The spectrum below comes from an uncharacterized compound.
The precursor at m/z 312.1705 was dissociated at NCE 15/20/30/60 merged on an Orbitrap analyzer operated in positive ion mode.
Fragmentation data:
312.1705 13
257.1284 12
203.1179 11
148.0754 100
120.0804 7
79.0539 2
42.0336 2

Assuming [M+H]+, subtracting the adduct gives 312.1705 - 1.0073 = 311.1632 Da for the neutral.
Against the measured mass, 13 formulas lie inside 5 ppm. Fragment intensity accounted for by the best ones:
C18H21N3O2 -0.5 ppm, 100%
C8H19F2N9O2 +0.8 ppm, 95%
C15H22FN3O3 -4.2 ppm, 91%
C18H21N3O2 was retained as the molecular formula: -0.5 ppm, RDBE 10, best fragment agreement.
Working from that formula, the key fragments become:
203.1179 C12H15N2O+, loss of C6H7NO
148.0754 C9H10NO+, loss of C9H12N2O
120.0804 C8H10N+, loss of C10H12N2O2
Structural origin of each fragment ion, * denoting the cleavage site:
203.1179 *C1CN(C(=O)c2cccc(N(C)C)c2)C1
148.0754 *C(=O)c1cccc(N(C)C)c1
120.0804 *c1cccc(N(C)C)c1
Formula C18H21N3O2 - structure c1cc(OC2CN(C(=O)c3cccc(N(C)C)c3)C2)cc(C)n1.
Isomeric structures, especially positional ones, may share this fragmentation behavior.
